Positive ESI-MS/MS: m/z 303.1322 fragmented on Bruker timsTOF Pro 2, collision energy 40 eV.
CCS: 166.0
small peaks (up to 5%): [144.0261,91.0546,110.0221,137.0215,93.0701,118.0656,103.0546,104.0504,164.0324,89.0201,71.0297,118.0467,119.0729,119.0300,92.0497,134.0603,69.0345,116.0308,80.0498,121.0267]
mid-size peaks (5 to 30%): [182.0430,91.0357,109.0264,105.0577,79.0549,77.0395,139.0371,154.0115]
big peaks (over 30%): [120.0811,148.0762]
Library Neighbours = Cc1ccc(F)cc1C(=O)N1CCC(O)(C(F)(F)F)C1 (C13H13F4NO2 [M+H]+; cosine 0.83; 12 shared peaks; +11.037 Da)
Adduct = [M+H]+
Candidate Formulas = C14H17F3N2O2 (+2.4 ppm), C16H18N2O4 (-5.7 ppm), C16H24ClFS (-7.3 ppm); 38 CHNOPSFCl formulas within 10 ppm
Formula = C14H17F3N2O2
Smiles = CN(C)c1cccc(C(=O)N2CCC(O)(C(F)(F)F)C2)c1
